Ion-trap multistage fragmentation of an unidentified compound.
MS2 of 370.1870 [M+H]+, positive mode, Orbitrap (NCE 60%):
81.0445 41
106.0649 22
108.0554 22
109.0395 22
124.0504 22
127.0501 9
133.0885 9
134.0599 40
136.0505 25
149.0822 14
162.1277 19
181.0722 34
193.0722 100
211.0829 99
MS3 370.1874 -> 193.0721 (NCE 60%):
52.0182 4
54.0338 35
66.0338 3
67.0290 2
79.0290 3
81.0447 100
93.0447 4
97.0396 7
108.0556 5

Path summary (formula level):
C19H24N5O3+ -(C11H15NO)-> C8H9N4O2+
FORMULA: C19H23N5O3
CLASS: Organoheterocyclic compounds > Imidazopyrimidines > Purines and purine derivatives
SMILES: CCC(C)c1ccc(NC(=O)Cn2cnc3c2c(=O)n(C)c(=O)n3C)cc1
